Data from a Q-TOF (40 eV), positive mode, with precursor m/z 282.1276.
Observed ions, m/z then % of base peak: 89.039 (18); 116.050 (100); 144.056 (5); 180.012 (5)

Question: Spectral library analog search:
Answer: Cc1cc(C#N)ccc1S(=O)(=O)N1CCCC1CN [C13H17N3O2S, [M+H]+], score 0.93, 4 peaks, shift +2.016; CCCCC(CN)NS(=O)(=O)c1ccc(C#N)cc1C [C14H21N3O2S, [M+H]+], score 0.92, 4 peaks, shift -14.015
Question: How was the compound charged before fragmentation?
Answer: [M+H]+
Question: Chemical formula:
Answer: C13H19N3O2S
Question: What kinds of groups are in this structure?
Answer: primary amine, nitrile, sulfonamide, benzene ring
Question: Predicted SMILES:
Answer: CCCC(N)CNS(=O)(=O)c1cc(C#N)ccc1C
